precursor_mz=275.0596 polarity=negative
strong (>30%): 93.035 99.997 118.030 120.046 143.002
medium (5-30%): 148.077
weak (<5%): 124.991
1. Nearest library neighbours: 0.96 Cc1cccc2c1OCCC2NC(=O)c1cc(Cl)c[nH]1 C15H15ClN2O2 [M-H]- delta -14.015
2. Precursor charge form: [M-H]-
3. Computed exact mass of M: 276.0666
4. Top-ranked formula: C14H13ClN2O2
5. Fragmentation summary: 143.002 C5H4ClN2O-; 120.046 C7H6NO-; 118.030 C7H4NO-; 99.997 C4H3ClN-; 93.035 C6H5O-
6. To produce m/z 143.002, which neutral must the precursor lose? C9H8O
7. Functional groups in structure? amide, benzene ring, aryl chloride
8. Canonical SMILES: N(C(=O)c1cc(Cl)c[nH]1)C1CCOc2ccccc21
9. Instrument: Bruker timsTOF Pro 2
10. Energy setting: 40 eV
11. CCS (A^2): 166.4
